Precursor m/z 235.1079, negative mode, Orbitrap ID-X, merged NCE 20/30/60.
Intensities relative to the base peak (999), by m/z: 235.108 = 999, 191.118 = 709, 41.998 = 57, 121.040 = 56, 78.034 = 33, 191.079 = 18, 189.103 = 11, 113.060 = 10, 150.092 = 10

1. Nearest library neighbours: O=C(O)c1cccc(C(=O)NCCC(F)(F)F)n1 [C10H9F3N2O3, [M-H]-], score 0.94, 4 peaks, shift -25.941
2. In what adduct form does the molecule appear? [M-H]-
3. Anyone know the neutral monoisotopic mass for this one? 236.1161
4. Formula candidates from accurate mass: C7H17ClN6O (-0.3 ppm), C6H17N6O2P (+0.5 ppm), C10H18F2N2S (-3.0 ppm), C12H16N2O3 (-3.9 ppm); 5 CHNOPSFCl formulas within 5 ppm
5. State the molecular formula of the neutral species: C12H16N2O3
6. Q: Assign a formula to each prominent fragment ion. 191.118 C11H15N2O-, 121.040 C6H5N2O-, 78.034 C5H4N-, 41.998 CNO-
7. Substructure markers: 41.998 = cyanate
8. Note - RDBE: 6
9. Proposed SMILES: C(C)(NC(=O)c1cccnc1)(C(=O)O)C(C)C
